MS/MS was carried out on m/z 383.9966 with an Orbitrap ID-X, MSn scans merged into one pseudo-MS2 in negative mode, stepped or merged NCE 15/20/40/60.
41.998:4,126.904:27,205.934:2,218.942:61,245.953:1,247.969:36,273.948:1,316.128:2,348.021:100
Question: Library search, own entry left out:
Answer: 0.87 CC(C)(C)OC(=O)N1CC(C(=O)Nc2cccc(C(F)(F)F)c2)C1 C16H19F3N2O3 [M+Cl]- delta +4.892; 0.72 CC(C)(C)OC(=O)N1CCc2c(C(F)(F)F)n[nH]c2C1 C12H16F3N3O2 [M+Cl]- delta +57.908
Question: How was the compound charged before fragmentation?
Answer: [M+Cl]-
Question: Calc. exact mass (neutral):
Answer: 349.0287
Question: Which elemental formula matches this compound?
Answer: C11H16IN3O2
Question: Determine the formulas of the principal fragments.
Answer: 348.021 C11H15IN3O2-, 247.969 C6H7IN3-, 218.942 C5H4IN2-, 126.904 I-, 41.998 CNO-
Question: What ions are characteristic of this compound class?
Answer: 126.904 = iodide, 41.998 = cyanate
Question: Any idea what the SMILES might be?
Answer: CC(C)(C)OC(=O)N1CCc2nc(I)[nH]c2C1
